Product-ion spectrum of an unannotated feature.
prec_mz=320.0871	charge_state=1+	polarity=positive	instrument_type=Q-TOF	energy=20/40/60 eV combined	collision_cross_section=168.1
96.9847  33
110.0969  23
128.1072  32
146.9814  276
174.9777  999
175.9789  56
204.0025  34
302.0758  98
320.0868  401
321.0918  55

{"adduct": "[M+H]+", "formula": "C14H16ClF2NO3", "smiles": "O=C(c1cc(F)c(Cl)cc1F)N1CC(CO)C(CCO)C1", "name": "2-[1-(4-chloro-2,5-difluorobenzoyl)-4-(hydroxymethyl)pyrrolidin-3-yl]ethan-1-ol"}
